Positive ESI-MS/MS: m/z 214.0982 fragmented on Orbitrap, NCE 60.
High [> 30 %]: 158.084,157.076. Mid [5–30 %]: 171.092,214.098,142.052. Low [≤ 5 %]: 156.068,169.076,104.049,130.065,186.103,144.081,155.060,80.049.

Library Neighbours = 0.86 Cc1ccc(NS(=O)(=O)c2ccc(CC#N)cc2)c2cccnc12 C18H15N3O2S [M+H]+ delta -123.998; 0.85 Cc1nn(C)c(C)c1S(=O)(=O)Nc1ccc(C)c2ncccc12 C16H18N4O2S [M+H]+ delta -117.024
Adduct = [M+H]+
Candidate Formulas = C9H12FN3O2 (-2.0 ppm), C12H11N3O (+3.3 ppm), C10H16NO2P (-4.4 ppm)
Formula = C12H11N3O
Precursor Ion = C12H12N3O+
Fragments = 171.092 C11H11N2+, 158.084 C10H10N2+, 157.076 C10H9N2+, 156.068 C10H8N2+, 142.052 C9H6N2+
Class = Pyrrolopyridines
Groups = lactam; pyridine
Smiles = O=C1NCCc2[nH]c(-c3ccncc3)cc21
